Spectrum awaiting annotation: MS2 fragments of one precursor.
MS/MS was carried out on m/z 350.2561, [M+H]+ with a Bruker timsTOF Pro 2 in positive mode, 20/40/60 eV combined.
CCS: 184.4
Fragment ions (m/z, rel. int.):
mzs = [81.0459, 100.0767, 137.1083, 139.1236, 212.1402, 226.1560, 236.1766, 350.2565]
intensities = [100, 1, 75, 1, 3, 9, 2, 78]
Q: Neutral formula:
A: C18H31N5O2
Q: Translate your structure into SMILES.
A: COC1CNC(C(=O)N2CCN(Cc3cnn(C(C)(C)C)c3)CC2)C1
